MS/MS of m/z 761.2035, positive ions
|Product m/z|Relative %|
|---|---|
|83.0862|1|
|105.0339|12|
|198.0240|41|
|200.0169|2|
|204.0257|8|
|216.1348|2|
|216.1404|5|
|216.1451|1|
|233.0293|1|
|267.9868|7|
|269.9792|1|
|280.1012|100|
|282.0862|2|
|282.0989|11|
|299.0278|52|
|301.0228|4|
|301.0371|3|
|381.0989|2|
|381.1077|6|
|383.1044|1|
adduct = [2M+H]+
formula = C16H20N4O3S2
diagnostic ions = 105.0339 = benzoyl
smiles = CN(C1CCCCC1)S(=O)(=O)c1ccc(C(=O)Nc2nncs2)cc1
instrument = Bruker timsTOF Pro 2
collision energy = 60 eV
ccs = 276.0
